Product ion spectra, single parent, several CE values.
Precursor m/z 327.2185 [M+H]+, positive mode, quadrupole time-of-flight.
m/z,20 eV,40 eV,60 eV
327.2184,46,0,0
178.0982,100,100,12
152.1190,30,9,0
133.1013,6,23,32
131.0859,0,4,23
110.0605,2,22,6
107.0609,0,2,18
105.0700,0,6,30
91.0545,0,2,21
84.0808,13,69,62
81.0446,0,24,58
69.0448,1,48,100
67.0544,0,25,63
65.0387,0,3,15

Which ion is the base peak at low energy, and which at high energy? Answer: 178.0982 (C9H12N3O+) and 69.0448 (C3H5N2+), respectively.
- Exercise: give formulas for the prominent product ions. 178.0982 C9H12N3O+; 152.1190 C8H14N3+; 133.1013 C10H13+; 131.0859 C10H11+; 110.0605 C6H8NO+; 107.0609 C6H7N2+; 105.0700 C8H9+; 91.0545 C7H7+
- Formula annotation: C19H26N4O
- What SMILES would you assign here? c1ccnn1C1CCN(C(=O)NCCc2c(C)cccc2C)CC1
